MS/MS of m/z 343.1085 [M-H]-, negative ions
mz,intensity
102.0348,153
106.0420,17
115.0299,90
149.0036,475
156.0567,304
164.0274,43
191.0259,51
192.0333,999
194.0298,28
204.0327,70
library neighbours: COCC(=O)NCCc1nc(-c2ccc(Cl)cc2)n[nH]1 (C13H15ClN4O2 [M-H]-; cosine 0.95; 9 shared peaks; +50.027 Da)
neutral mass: 344.1152
candidate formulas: C16H17ClN6O (+1.6 ppm), C11H22FN2O7P (+2.6 ppm), C17H20N4S2 (+8.2 ppm); 81 CHNOPSFCl formulas within 10 ppm
formula: C16H17ClN6O
fragments: 204.0327 C10H7ClN3-; 192.0333 C9H7ClN3-; 156.0567 C9H6N3-
smiles: Cc1cn(C)nc1C(=O)NCCc1nc(-c2ccc(Cl)cc2)n[nH]1
name: N-{2-[3-(4-chlorophenyl)-1H-1,2,4-triazol-5-yl]ethyl}-1,4-dimethyl-1H-pyrazole-3-carboxamide
instrument: Bruker timsTOF Pro 2
collision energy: 60 eV
ccs: 187.2
